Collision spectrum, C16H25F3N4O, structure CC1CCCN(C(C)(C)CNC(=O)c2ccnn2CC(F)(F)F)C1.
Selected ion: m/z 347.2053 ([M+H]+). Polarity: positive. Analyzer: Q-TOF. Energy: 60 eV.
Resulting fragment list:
79.030; 2.6%,
83.087; 2.7%,
99.036; 4.4%,
100.113; 16.1%,
102.016; 3.5%,
127.031; 53.4%,
129.027; 5.1%,
157.021; 100.0%,
177.028; 75.1%
CCS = 174.2
